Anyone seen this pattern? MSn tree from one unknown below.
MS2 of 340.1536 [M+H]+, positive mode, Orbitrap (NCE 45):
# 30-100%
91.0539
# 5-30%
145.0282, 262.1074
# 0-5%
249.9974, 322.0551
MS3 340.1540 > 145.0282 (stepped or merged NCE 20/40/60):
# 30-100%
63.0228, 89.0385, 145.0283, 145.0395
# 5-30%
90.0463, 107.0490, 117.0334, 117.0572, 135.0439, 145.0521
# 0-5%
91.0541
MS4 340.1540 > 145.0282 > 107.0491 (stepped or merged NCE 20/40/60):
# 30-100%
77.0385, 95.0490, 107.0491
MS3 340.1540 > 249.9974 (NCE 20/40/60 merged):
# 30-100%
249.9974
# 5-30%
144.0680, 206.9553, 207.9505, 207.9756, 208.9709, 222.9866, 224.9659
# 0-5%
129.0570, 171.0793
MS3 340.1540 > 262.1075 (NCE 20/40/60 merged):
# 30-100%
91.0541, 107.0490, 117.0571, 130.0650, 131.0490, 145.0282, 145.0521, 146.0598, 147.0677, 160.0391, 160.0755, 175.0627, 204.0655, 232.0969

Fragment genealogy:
C20H22NO4+ -(C11H17NO2)-> C9H5O2+
C20H22NO4+ -(C6H6)-> C14H16NO4+
Which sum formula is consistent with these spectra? C20H21NO4. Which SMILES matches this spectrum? CCOC(=O)COc1cccc2c1CCN(Cc1ccccc1)C2=O.
